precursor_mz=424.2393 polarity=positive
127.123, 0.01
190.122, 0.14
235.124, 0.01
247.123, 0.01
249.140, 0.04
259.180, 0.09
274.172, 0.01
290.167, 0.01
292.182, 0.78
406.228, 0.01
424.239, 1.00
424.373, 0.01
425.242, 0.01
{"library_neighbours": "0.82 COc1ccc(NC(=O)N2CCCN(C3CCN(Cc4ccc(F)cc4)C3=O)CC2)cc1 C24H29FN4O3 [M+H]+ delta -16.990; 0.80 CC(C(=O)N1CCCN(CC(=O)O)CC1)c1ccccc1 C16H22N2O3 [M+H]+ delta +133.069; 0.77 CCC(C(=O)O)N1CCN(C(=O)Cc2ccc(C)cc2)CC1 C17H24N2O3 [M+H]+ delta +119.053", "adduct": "[M+H]+", "formula": "C25H30FN3O2", "smiles": "Cc1cccc(CC(=O)N2CCCN(C3CCN(Cc4ccc(F)cc4)C3=O)CC2)c1", "name": "1-[(4-FLUOROPHENYL)METHYL]-3-{4-[2-(3-METHYLPHENYL)ACETYL]-1,4-DIAZEPAN-1-YL}PYRROLIDIN-2-ONE", "instrument": "Orbitrap ID-X", "collision_energy": "20% (normalized)"}
